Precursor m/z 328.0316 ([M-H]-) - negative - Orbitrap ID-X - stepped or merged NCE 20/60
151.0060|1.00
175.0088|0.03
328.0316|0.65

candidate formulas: C16H12ClN3OS (-0.3 ppm), C15H12N3O2PS (+0.3 ppm), C7H13F5N3O2PS (+0.8 ppm), C9H12FNO11 (-1.7 ppm), C11H7ClF3N7 (-4.5 ppm); 41 CHNOPSFCl formulas within 5 ppm
formula: C16H12ClN3OS
smiles: Cc1nc(Nc2ccc(Cl)cc2)sc1C(=O)c1ccncc1
